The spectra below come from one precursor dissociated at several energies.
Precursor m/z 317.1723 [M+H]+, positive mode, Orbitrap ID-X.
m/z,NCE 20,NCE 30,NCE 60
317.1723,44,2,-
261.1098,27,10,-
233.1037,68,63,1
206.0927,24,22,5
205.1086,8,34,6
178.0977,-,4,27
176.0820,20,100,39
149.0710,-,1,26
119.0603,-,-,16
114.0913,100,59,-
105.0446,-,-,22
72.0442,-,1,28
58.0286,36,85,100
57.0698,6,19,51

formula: C15H20N6O2
smiles: CN(C)C(=O)c1ccnc(NC(=O)c2cn(C(C)(C)C)nn2)c1
